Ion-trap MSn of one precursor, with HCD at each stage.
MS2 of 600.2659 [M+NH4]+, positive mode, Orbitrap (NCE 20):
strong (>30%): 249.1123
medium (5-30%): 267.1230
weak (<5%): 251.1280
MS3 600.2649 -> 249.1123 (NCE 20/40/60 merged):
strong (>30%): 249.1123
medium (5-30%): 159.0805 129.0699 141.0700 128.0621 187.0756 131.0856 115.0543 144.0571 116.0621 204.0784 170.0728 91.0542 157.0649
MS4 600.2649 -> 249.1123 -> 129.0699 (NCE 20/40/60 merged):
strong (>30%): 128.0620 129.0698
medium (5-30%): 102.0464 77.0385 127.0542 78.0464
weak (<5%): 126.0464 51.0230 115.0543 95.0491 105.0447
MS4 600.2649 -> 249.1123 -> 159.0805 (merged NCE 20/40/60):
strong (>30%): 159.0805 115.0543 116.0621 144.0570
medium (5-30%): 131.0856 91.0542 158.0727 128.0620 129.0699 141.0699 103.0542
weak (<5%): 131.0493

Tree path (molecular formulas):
C28H42NO13+ -(C14H25NO9)-> C14H17O4+ -(C3H6O3)-> C11H11O+
{"formula": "C28H38O13", "smiles": "COc1cc(C2c3c(cc(OC)c(O)c3OC)CC(CO)C2COC2OC(CO)C(O)C(O)C2O)cc(OC)c1O", "name": "(-)-Lyoniresinol 9'-O-glucoside", "reported_from": "Acanthus ilicifolius, Cordiera sessilis and others"}
